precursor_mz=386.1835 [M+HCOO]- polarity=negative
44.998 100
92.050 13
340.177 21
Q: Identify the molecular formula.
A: C18H23N5O2
Q: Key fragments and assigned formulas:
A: 340.177 C18H22N5O2-, 92.050 C6H6N-
Q: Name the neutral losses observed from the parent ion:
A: CH2O2 (formic acid from the adduct) to 340.177
Q: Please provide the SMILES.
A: CCCOc1nccnc1N1CCC(NC(=O)Cc2cccnc2)C1
Q: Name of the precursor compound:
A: N-[1-(3-PROPOXYPYRAZIN-2-YL)PYRROLIDIN-3-YL]-2-(PYRIDIN-3-YL)ACETAMIDE
Q: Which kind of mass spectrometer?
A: Orbitrap ID-X
Q: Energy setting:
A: NCE 20%
